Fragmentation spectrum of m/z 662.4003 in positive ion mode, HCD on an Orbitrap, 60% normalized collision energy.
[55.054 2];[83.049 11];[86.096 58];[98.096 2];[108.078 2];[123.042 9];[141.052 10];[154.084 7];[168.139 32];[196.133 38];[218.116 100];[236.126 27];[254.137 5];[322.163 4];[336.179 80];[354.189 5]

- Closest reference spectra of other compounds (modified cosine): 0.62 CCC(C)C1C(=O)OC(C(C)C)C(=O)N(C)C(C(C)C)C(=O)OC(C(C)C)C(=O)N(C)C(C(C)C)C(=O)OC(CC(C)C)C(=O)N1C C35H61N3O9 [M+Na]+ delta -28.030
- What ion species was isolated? [M+Na]+
- Determine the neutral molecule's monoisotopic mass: 639.4095
- Top-ranked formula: C33H57N3O9
- List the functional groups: lactone; lactam
- Name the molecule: Enniatin B
- Compound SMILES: CC(C)C1OC(=O)C(C(C)C)N(C)C(=O)C(C(C)C)OC(=O)C(C(C)C)N(C)C(=O)C(C(C)C)OC(=O)C(C(C)C)N(C)C1=O
- Known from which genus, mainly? Fusarium
